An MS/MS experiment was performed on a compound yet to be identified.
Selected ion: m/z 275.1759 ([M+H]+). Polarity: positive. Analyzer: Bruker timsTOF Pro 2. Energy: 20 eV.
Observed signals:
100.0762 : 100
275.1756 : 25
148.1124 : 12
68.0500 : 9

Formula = C16H22N2O2
Smiles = COC1CNC(C(=O)N2CC(C)(C)c3ccccc32)C1
